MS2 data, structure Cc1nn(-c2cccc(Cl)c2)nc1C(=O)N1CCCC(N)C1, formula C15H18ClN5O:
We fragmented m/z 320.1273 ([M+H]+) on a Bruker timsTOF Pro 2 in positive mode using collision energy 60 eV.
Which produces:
**Large (above 30% of base peak)** 99.0000	111.0000	115.0297	123.9951	151.0060	220.0277
**Medium (5-30%)** 116.0370	123.0003	137.0158
